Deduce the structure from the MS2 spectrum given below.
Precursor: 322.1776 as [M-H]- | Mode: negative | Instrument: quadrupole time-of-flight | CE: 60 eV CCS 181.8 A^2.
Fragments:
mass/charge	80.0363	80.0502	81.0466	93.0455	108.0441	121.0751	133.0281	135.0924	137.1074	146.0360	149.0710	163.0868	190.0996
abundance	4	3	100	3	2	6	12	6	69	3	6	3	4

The [M-H]- assignment implies a neutral mass of 322.1776 + 1.0073 = 323.1849 Da.
Mass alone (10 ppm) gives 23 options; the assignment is C16H25N3O4, error +1.1 ppm, RDBE 6.
Fragment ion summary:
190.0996 C10H12N3O-, loss of C6H12O3
149.0710 C8H9N2O-, loss of C8H15NO3
137.1074 C8H13N2-, loss of C8H11NO4
135.0924 C8H11N2-, loss of C8H13NO4
93.0455 C5H5N2-, loss of C11H19NO4
81.0466 C4H5N2-, loss of C12H19NO4
Matched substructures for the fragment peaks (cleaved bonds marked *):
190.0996 *CN(*)C(=O)c1cnn(CC(C)C)c1C
137.1074 *c1cnn(CC(C)C)c1C
135.0924 *c1cnn(CC(C)C)c1C
93.0455 *Cn1ncc(*)c1C
The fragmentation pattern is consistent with COC1CC(CC(=O)O)N(C(=O)c2cnn(CC(C)C)c2C)C1, formula C16H25N3O4.
